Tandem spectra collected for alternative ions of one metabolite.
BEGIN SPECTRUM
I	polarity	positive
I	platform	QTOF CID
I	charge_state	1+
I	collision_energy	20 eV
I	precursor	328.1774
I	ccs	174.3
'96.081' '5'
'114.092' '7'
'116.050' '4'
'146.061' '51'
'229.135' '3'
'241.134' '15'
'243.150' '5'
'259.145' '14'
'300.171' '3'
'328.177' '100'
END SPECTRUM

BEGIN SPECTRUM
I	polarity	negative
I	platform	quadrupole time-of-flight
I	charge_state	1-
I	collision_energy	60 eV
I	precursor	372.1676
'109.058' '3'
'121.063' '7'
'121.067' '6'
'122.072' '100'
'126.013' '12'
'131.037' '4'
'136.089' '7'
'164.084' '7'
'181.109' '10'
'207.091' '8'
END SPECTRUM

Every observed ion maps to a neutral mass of 327.1701 from 328.1774 as [M+H]+, 327.1694 from 372.1676 as [M+HCOO]-.
FORMULA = C17H21N5O2
FRAGMENTS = from the [M+H]+ precursor, 259.145 C15H19N2O2+; 241.134 C15H17N2O+; 146.061 C9H8NO+; 114.092 C6H12NO+; 96.081 C6H10N+
SMILES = COc1ccc(C#N)cc1CN1CCCC(O)(Cn2ccnn2)C1
